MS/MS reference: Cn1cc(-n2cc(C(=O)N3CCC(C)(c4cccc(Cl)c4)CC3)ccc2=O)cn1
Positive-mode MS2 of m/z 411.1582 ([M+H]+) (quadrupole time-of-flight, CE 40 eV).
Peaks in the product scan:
1) mz[411.159]=100
2) mz[204.077]=75
3) mz[202.062]=34
4) mz[208.090]=10
5) mz[150.067]=8
6) mz[176.083]=6
